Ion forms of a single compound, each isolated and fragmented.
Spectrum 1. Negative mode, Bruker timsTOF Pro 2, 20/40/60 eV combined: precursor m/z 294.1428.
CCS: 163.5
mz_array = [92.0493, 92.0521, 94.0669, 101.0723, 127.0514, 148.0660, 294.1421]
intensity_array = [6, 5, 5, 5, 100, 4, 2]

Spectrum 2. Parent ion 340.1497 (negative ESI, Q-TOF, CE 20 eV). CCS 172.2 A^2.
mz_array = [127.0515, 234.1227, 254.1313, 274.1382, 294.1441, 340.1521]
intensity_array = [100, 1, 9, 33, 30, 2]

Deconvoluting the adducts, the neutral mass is 295.1501 from 294.1428 as [M-H]-; 295.1515 from 340.1497 as [M+HCOO]-.
1. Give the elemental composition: C12H20F3N3O2
2. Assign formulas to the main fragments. from the [M+HCOO]- precursor, 294.1441 C12H19F3N3O2-, 254.1313 C12H17FN3O2-, 127.0515 C5H7N2O2-
3. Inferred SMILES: CC(=O)NCCNC(=O)NC(C1CCCC1)C(F)(F)F
